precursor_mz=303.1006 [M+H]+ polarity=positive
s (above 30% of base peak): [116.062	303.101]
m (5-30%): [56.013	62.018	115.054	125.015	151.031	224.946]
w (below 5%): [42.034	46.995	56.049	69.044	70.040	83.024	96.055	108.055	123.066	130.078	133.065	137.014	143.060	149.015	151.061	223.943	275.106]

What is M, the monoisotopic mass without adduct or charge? 302.0934. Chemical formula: C15H15ClN4O. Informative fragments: 125.015 = chlorobenzyl. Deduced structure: C1(C(=O)N2CCn3ncnc3C2)(c2cccc(Cl)c2)CC1. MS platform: Orbitrap ID-X, MSn scans merged into one pseudo-MS2. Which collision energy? merged NCE 15/20/30/40/60.
